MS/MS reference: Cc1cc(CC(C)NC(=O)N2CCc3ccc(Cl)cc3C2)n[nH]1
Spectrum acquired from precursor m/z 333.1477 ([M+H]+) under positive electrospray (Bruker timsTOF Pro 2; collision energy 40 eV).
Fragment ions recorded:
m/z;интенсивность (%)
95.0608;18.4
123.0924;100.0
139.0319;7.4
151.0322;5.4
166.0984;15.3
168.0584;56.4
176.0271;11.0
194.0376;10.2
Collision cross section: 184.5
